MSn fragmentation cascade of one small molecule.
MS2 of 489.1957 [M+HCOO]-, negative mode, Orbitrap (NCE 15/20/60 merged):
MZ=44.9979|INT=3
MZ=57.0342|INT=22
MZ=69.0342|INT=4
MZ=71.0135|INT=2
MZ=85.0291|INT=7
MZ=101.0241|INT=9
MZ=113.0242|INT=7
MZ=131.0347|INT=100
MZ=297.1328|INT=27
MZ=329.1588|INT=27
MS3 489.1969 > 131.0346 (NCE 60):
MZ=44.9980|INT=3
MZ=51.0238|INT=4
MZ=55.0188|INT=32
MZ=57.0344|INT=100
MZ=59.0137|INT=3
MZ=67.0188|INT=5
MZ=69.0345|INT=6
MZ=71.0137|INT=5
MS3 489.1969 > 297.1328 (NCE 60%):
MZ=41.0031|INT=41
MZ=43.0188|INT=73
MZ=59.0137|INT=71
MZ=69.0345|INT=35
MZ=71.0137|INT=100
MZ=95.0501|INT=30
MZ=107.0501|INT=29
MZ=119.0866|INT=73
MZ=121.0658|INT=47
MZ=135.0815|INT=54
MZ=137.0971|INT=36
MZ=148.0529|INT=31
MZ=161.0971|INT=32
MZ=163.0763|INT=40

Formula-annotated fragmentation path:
C22H33O12- -(C17H26O8)-> C5H7O4-
C22H33O12- -(C7H12O6)-> C15H21O6-
1. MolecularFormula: C21H32O10
2. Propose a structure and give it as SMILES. C=C(C(=O)OC1CC2(C)C(O)CCC(O)(CO)C2C(O)C1C(=C)C(=O)OC)C(O)CO
3. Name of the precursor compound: challenge-189
